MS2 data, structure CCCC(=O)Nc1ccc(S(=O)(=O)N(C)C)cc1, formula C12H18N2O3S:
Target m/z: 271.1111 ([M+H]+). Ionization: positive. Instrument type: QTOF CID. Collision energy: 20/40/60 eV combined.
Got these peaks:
Tall | 92.050; 108.045; 156.012; 162.092; 226.054
Medium | 65.039; 80.049; 228.051
Ion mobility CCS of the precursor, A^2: 164.9
